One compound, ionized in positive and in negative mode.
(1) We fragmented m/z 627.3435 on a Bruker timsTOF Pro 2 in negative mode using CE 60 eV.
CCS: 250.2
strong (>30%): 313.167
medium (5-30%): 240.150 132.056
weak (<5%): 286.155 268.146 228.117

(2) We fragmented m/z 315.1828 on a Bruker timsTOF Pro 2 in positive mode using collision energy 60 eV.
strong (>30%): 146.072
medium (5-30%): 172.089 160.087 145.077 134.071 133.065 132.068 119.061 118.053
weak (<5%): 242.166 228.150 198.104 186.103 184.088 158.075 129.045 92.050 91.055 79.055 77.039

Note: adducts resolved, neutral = 314.1754 from 627.3435 as [2M-H]-, 314.1755 from 315.1828 as [M+H]+.
{"formula": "C17H22N4O2", "fragments": "from the [2M-H]- precursor, 313.167 C17H21N4O2-, 268.146 C16H18N3O-, 240.150 C15H18N3-, 132.056 C7H6N3-", "smiles": "C1CN(c2nc3ccccc3[nH]2)CCC1C1CCC(C(N)=O)O1"}
